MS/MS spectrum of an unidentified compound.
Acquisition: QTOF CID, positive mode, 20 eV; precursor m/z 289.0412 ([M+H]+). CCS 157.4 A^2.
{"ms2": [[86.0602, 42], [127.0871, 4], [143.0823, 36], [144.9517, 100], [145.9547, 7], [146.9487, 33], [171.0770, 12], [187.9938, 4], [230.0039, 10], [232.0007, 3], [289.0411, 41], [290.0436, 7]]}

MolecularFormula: C11H13ClN2O3S. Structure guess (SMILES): CNC(=O)C1CN(C(=O)c2ccc(Cl)s2)CCO1.
